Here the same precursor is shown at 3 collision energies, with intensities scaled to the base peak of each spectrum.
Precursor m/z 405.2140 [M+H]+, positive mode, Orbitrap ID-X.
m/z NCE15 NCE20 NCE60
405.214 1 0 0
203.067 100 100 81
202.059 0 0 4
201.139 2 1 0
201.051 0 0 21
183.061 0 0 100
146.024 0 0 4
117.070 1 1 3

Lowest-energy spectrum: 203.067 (C13H9F2+) on top. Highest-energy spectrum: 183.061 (C13H8F+) on top.
- Product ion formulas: 203.067 C13H9F2+; 201.051 C13H7F2+; 183.061 C13H8F+
- MolecularFormula: C26H26F2N2
- Chemical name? flunarizine
- What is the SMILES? N1(CC=Cc2ccccc2)CCN(C(c2ccc(F)cc2)c2ccc(F)cc2)CC1
